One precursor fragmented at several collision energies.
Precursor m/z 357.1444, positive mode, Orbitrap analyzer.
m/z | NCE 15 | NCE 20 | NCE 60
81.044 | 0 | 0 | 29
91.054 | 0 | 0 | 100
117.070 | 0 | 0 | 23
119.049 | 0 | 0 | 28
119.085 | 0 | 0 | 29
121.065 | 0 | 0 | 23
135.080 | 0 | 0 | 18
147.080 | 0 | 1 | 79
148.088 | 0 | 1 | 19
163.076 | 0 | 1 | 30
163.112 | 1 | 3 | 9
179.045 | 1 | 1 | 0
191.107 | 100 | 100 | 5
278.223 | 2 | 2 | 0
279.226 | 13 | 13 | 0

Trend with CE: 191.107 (C12H15O2+) dominant early, 91.054 (C7H7+) dominant late.
Which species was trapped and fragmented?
[M+H]+
Major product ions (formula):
191.107 C12H15O2+, 163.076 C10H11O2+, 148.088 C10H12O+, 147.080 C10H11O+, 135.080 C9H11O+, 121.065 C8H9O+, 119.085 C9H11+, 119.049 C8H7O+
Anyone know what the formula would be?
C19H20N2O5
Can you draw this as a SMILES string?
CCOc1cc2c(cc1CNC(=O)c1cccc(C(=O)O)n1)OC(C)C2
